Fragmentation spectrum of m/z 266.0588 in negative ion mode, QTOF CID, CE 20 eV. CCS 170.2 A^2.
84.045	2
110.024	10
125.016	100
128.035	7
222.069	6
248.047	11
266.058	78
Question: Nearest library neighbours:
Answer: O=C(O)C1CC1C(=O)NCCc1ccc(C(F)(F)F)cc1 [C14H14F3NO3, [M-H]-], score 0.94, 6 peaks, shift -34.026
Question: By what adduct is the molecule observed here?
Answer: [M-H]-
Question: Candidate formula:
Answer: C13H14ClNO3
Question: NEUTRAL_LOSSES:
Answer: H2O (water) to 248.047, CO2 (carbon dioxide) to 222.069
Question: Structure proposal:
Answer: C(=O)(O)C1CC1C(=O)NCCc1ccccc1Cl
